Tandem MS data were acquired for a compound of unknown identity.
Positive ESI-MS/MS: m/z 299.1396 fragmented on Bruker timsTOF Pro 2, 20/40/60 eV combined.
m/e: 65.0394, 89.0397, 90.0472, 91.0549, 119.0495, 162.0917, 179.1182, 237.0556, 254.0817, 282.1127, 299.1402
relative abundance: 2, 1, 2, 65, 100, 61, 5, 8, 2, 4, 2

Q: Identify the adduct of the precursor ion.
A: [M+H]+
Q: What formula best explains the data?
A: C17H18N2O3
Q: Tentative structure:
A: CN(C)C(=O)c1cccc(COc2ccccc2C(N)=O)c1
